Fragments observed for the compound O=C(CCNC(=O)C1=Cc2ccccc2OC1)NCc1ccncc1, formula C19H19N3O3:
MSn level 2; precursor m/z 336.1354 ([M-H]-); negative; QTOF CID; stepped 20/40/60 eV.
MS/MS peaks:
+++ over 30%	131.0506, 149.0720, 161.0723, 174.0562, 336.1360
++ 5 to 30%	78.0353, 92.0516, 103.0550, 204.0789
+ up to 5%	107.0621, 130.0427, 133.0402
Ion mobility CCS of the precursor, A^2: 184.1
